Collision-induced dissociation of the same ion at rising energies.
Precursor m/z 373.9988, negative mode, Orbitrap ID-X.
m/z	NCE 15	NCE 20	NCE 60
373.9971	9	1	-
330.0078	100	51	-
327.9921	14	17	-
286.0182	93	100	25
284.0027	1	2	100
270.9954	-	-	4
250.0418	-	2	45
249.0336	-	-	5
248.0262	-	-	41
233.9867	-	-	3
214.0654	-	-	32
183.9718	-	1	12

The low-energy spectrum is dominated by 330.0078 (C17H10Cl2NO2-), the high-energy spectrum by 284.0027 (C16H8Cl2N-).
{"adduct": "[M-H]-", "fragments": "330.0078 C17H10Cl2NO2-; 327.9921 C17H8Cl2NO2-; 286.0182 C16H10Cl2N-; 284.0027 C16H8Cl2N-; 250.0418 C16H9ClN-; 248.0262 C16H7ClN-; 183.9718 C8H4Cl2N-", "formula": "C18H11Cl2NO4", "smiles": "O=C(O)C(=Cc1c(C(=O)O)[nH]c2cc(Cl)cc(Cl)c12)c1ccccc1"}
